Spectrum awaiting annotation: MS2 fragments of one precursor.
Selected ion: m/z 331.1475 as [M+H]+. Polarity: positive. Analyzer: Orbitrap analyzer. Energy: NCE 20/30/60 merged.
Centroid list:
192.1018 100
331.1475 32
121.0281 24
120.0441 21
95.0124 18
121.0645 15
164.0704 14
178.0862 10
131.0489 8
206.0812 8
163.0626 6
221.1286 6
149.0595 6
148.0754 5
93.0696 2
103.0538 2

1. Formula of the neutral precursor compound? C18H22N2O2S
2. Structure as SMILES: CCOc1ccccc1C(=O)NCCN1CCc2sccc2C1
